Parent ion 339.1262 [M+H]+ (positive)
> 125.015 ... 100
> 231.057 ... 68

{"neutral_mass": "338.1186", "formula": "C20H19ClN2O", "fragments": "231.057 C14H12ClO+; 125.015 C7H6Cl+", "diagnostic_ions": "125.015 = chlorobenzyl", "smiles": "Clc1ccccc1COc1ccc(CNCc2ccccn2)cc1", "instrument": "Orbitrap ID-X", "collision_energy": "NCE 20"}
